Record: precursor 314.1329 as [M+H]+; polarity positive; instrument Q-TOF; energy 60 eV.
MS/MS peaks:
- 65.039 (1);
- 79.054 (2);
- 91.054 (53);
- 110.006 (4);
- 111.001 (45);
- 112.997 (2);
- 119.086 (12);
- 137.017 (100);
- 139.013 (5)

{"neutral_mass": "313.1249", "fragments": "137.017 C6H5N2S+, 119.086 C9H11+", "formula": "C17H19N3OS", "rdbe": "10", "groups": "amide; benzene ring; imidazole; thiazole", "smiles": "CC(C)(CC(=O)NCc1cn2ccsc2n1)c1ccccc1"}
